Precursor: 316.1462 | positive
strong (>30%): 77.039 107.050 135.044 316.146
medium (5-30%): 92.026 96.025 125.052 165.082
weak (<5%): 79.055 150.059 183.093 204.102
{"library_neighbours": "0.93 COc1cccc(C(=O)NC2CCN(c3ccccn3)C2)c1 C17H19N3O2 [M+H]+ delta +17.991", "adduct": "[M+H]+", "candidate_formulas": "C17H18FN3O2 (+2.0 ppm), C10H23FN3O5P (+9.5 ppm), C15H17F4N3 (+9.7 ppm); 34 CHNOPSFCl formulas within 10 ppm", "formula": "C17H18FN3O2", "precursor_ion": "C17H19FN3O2+", "smiles": "COc1cccc(C(=O)NC2CCN(c3ncccc3F)C2)c1", "instrument": "Bruker timsTOF Pro 2", "collision_energy": "stepped 20/40/60 eV", "ccs": "174.4"}
